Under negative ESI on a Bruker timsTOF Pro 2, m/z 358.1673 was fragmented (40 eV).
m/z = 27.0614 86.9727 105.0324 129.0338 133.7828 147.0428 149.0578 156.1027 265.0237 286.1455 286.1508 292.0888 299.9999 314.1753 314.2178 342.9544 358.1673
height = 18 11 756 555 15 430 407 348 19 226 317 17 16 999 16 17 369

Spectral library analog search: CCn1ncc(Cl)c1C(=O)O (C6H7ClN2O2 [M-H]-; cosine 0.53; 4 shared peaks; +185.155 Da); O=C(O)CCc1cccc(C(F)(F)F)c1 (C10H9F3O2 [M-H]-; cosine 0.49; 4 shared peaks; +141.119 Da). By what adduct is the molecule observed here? [M-H]-. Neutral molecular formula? C20H25NO5. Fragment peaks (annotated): 314.1753 C19H24NO3-; 286.1455 C17H20NO3-; 156.1027 C8H14NO2-; 147.0428 C9H7O2-; 129.0338 C9H5O-; 105.0324 C7H5O-. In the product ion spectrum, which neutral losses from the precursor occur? CO2 (carbon dioxide) to 314.1753. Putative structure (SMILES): O=C(O)CCC1CCCCN1C(=O)C1CC1c1ccc2c(c1)OCCO2.
